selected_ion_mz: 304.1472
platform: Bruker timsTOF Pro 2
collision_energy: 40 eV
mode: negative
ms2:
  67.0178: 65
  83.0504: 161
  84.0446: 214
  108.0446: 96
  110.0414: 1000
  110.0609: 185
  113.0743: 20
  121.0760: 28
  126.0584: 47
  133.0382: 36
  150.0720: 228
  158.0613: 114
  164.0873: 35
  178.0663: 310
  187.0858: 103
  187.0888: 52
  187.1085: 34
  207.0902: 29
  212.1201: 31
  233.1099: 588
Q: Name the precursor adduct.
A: [M-H]-
Q: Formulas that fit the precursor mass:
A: C7H22F2N7O2P (+1.3 ppm), C16H20FN3O2 (+1.7 ppm), C15H25ClFNO2 (-4.3 ppm), C19H19N3O (+5.5 ppm); 20 CHNOPSFCl formulas within 10 ppm
Q: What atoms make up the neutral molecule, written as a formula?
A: C16H20FN3O2
Q: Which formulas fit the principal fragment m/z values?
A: 233.1099 C13H14FN2O-; 150.0720 C9H9FN-; 110.0609 C6H8NO-; 110.0414 C6H5FN-; 84.0446 C4H6NO-
Q: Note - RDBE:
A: 8
Q: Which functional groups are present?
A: amide, aniline nitrogen, benzene ring, pyrrolidine, aryl fluoride
Q: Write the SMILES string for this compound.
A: CC(=O)N1CC(NC(=O)C2CCN(c3ccccc3F)C2)C1
Q: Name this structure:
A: N-(1-acetylazetidin-3-yl)-1-(2-fluorophenyl)pyrrolidine-3-carboxamide
